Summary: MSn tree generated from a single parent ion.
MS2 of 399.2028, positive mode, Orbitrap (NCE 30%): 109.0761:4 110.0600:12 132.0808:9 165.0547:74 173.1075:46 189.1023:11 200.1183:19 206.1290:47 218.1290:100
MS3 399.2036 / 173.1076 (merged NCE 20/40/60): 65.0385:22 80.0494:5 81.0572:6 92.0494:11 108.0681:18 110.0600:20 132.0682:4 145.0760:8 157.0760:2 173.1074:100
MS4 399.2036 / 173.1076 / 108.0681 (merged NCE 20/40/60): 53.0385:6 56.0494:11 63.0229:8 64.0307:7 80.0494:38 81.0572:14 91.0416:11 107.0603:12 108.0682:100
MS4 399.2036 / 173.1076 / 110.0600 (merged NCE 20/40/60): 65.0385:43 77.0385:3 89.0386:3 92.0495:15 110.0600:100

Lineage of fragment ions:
C21H27N4O4+, minus C10H14N2O4 gives C11H13N2+, minus C5H5 gives C6H8N2+
Question: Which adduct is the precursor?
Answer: [M+H]+
Question: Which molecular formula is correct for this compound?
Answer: C21H26N4O4
Question: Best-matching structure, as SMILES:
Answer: COc1cccc(OC)c1C(=O)NCc1cccnc1N1CCC(C(N)=O)CC1
